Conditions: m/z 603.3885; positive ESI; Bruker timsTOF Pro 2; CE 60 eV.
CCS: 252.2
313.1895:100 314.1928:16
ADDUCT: [2M+Na]+
FORMULA: C17H26N2O2
PRECURSOR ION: C34H52N4NaO4+
FRAGMENTS: 313.1895 C17H26N2NaO2+
